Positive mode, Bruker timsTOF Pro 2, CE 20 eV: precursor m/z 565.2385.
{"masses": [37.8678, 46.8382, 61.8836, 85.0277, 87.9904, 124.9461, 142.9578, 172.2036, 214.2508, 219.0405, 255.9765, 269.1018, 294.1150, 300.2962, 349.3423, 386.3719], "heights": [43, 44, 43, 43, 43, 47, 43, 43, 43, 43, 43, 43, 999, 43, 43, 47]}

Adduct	[2M+Na]+
Formula	C13H21NO3S
Rdbe	4
Groups	methoxy, sulfonamide, benzene ring
Smiles	CCC(C)NS(=O)(=O)c1cc(OC)c(C)cc1C
